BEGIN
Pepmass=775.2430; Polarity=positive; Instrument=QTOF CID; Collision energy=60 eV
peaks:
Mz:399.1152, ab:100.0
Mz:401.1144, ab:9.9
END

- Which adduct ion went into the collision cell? [2M+Na]+
- Identify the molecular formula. C19H21FN2O3S
